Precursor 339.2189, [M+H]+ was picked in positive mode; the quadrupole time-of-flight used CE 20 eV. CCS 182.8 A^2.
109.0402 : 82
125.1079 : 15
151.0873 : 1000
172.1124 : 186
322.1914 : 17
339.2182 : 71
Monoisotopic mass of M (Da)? 338.2107
Candidate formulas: C17H35FOS2 (+0.9 ppm), C20H26N4O (+2.8 ppm), C10H24F2N10O (+4.0 ppm), C17H32F2O2S (+7.4 ppm), C14H31ClN4O3 (+9.3 ppm); 24 CHNOPSFCl formulas within 10 ppm
What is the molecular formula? C20H26N4O
Main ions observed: 172.1124 C12H14N+; 151.0873 C8H11N2O+; 109.0402 C5H5N2O+
Proper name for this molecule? N-[2-(1,7-dimethyl-1H-indol-3-yl)ethyl]-5-methyl-1-(propan-2-yl)-1H-pyrazole-4-carboxamide
Write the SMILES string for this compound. Cc1cccc2c(CCNC(=O)c3cnn(C(C)C)c3C)cn(C)c12
